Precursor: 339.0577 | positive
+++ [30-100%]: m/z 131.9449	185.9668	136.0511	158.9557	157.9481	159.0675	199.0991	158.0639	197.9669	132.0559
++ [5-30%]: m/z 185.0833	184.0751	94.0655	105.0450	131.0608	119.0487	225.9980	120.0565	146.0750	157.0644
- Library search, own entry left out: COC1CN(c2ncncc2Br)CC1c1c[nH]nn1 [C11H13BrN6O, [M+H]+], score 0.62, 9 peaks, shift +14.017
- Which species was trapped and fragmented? [M+H]+
- Mass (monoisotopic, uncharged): 338.0491
- Which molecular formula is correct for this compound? C12H15BrN6O
- Major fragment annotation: 197.9669 C6H5BrN3+; 185.9668 C5H5BrN3+; 158.9557 C4H4BrN2+; 157.9481 C4H3BrN2+; 136.0511 C6H6N3O+
- What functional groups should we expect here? methoxy; pyrrolidine; pyrimidine; aryl bromide
- Resolved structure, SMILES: COC1CN(c2ncncc2Br)CC1c1cn(C)nn1
- Best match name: 5-bromo-4-[(3S,4S)-3-methoxy-4-(1-methyl-1H-1,2,3-triazol-4-yl)pyrrolidin-1-yl]pyrimidine
- Instrument: Bruker timsTOF Pro 2
- Which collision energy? 60 eV
